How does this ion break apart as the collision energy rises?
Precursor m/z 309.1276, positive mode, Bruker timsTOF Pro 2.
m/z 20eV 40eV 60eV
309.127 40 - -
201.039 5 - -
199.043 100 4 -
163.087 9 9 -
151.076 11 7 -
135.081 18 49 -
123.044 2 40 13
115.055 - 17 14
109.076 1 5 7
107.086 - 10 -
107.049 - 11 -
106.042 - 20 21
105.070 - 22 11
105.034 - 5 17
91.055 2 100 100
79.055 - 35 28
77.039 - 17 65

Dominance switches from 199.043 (C9H11O3S+) to 91.055 (C7H7+) across the collision energy range.
Question: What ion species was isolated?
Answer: [M+H]+
Question: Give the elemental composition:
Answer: C15H20N2O3S
Question: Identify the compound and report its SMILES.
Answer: CCOc1ccc(S(=O)(=O)n2cc(C)nc2CC)cc1C
